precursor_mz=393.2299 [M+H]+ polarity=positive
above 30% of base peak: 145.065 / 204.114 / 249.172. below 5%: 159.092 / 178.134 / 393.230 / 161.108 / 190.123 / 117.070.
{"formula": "C23H28N4O2", "precursor_ion": "C23H29N4O2+", "smiles": "CCN(C(=O)NC1CCN(c2ccccn2)CC1)C(C)c1cc2ccccc2o1", "name": "3-[1-(1-benzofuran-2-yl)ethyl]-3-ethyl-1-[1-(pyridin-2-yl)piperidin-4-yl]urea", "instrument": "Bruker timsTOF Pro 2", "collision_energy": "20 eV", "ccs": "190.9"}
